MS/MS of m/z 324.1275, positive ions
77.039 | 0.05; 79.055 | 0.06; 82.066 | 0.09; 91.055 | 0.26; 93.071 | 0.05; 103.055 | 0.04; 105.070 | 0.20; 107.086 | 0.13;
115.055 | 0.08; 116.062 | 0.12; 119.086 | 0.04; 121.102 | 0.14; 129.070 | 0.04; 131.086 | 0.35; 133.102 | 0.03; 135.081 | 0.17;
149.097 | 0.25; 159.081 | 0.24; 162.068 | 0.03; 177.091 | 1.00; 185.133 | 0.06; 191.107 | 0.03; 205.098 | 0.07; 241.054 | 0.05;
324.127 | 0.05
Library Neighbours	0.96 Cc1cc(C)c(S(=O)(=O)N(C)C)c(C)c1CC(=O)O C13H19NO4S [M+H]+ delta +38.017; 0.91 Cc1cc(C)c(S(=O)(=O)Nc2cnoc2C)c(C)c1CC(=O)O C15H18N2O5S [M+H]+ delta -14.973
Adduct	[M+H]+
Formula	C16H21NO4S
Fragments	177.091 C11H13O2+; 159.081 C11H11O+; 149.097 C10H13O+; 135.081 C9H11O+; 131.086 C10H11+; 121.102 C9H13+; 116.062 C9H8+; 91.055 C7H7+
Diagnostic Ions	91.055 = benzyl/tropylium; 77.039 = phenyl
Smiles	CC#CCN(C)S(=O)(=O)c1c(C)cc(C)c(CC(=O)O)c1C
Instrument	Bruker timsTOF Pro 2
Collision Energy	stepped 20/40/60 eV
Ccs	169.7
